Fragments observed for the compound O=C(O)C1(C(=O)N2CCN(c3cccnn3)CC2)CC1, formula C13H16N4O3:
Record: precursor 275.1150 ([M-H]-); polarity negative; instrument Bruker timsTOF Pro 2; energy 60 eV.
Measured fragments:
m/z        Rel. Int.  label
================================
67.0186    30         C4H3O-
67.0314    48
83.0505    949        C5H7O-
92.0149    41         C5H2NO-
92.0508    25         C6H6N-
93.0461    269        C5H5N2-
94.0410    831        C4H4N3-
108.0584   44         C5H6N3-
110.0615   999        C6H8NO-
118.0413   264        C6H4N3-
118.0470   60
120.0546   317
